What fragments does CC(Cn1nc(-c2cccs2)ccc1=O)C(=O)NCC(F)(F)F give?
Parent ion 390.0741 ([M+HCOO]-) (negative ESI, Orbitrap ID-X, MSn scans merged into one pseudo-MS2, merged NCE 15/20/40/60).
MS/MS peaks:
41.0031 240
44.9979 999
94.9961 77
149.0067 21
177.0128 806
344.0680 758
